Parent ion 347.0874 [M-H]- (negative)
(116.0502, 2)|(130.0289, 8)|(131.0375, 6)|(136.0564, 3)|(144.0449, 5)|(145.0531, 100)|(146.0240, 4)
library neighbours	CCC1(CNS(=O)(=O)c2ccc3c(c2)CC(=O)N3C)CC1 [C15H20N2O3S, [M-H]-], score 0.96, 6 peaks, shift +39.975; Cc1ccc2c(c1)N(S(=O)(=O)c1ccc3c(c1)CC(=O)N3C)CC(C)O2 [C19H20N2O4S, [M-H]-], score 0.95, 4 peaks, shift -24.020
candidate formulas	C17H17FN2O3S (+0.8 ppm), C13H20ClF3O5 (-1.3 ppm), C14H24ClF3S2 (-3.8 ppm); 108 CHNOPSFCl formulas within 10 ppm
formula	C17H17FN2O3S
precursor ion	C17H16FN2O3S-
fragments	145.0531 C9H7NO-, 144.0449 C9H6NO-, 131.0375 C8H5NO-, 130.0289 C8H4NO-
smiles	c12cc(S(=O)(=O)NCCc3ccc(F)cc3)ccc1N(C)C(=O)C2
instrument	Bruker timsTOF Pro 2
collision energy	60 eV
ccs	178.6
